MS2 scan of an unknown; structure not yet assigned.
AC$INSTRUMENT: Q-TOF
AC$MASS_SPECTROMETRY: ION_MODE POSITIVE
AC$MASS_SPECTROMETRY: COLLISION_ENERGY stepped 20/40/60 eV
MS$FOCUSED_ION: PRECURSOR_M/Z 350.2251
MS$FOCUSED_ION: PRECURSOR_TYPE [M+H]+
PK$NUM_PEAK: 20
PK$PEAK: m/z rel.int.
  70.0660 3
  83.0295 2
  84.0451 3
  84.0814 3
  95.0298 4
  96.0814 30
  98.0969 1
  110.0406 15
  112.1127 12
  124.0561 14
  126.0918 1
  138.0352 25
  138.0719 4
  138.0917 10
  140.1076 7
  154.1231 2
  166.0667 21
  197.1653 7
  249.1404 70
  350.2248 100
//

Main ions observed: 249.1404 C14H18FN2O+, 166.0667 C9H9FNO+, 138.0917 C8H12NO+, 138.0352 C7H5FNO+, 124.0561 C7H7FN+, 112.1127 C7H14N+, 110.0406 C6H5FN+, 96.0814 C6H10N+
Can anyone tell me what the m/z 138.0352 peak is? C7H5FNO+
Which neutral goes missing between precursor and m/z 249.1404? C5H11NO
Formula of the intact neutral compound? C19H28FN3O2
Calculate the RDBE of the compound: 7
Candidate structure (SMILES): O=C(CCN1CCC(N2CCCOCC2)CC1)Nc1cccc(F)c1
